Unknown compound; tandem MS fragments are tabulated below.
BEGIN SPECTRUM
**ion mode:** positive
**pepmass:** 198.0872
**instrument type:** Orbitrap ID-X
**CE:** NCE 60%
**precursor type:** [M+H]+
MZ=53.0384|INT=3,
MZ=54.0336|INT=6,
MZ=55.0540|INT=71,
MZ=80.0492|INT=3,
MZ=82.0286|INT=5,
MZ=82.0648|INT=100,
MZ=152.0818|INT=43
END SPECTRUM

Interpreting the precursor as [M+H]+ gives M = 198.0872 - 1.0073, i.e. 197.0799 Da.
Entry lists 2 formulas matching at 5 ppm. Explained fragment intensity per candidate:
C6H13F2N3S +0.5 ppm, 78%
C8H11N3O3 -0.6 ppm, 100%
m/z 152.0818 fits C8H11N3O3 (as C7H10N3O+) and rules out C6H13F2N3S.
best_formula=C8H11N3O3 ppm_error=-0.6 rdbe=5
Here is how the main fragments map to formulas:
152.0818 C7H10N3O+, loss of formic acid (or H2O + CO) (CH2O2)
55.0540 C4H7+, loss of C4H5N3O3
53.0384 C4H5+, loss of C4H7N3O3
Hence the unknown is O=C(O)Cn1nc2n(c1=O)CCCC2, corresponding to C8H11N3O3.
